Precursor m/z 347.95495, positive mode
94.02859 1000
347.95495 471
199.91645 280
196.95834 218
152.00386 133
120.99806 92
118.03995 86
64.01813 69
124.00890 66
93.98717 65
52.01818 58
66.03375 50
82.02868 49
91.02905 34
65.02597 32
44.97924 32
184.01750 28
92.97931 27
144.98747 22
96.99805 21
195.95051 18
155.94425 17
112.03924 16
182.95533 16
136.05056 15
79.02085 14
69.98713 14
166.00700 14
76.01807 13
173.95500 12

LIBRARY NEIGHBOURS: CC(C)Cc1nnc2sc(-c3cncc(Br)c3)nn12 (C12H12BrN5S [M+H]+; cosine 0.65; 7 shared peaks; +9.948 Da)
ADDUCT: [M+H]+
FORMULA: C12H6BrN5OS
PRECURSOR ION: C12H7BrN5OS+
SMILES: Brc1cncc(-c2nn3c(-c4ccco4)nnc3s2)c1
INSTRUMENT: Orbitrap ID-X, MSn scans merged into one pseudo-MS2
COLLISION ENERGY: merged NCE 20/40/45/60
